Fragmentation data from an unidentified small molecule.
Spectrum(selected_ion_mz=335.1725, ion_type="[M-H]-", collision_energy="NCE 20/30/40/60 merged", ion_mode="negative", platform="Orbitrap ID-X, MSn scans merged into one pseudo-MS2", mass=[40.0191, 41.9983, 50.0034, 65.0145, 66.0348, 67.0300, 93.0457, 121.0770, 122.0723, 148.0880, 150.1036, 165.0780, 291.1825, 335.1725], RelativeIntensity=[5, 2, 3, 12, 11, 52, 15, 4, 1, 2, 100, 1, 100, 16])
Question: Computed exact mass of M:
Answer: 336.1798
Question: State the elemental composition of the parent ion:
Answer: C16H23N4O4-
Question: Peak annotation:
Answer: 291.1825 C15H23N4O2-, 150.1036 C8H12N3-, 93.0457 C5H5N2-, 67.0300 C3H3N2-, 65.0145 C3HN2-
Question: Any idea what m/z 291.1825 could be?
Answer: C15H23N4O2-
Question: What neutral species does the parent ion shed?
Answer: CO2 (carbon dioxide) to 291.1825
Question: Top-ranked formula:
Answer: C16H24N4O4
Question: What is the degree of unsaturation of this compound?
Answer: 7
Question: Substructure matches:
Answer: carboxylic acid; urea; piperidine; morpholine; pyrazole
Question: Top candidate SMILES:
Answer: CC1CN(C(=O)N2CCC(n3ccc(C(=O)O)n3)CC2)CC(C)O1
Question: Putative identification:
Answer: 1-{1-[(2R,6S)-2,6-dimethylmorpholine-4-carbonyl]piperidin-4-yl}-1H-pyrazole-3-carboxylic acid
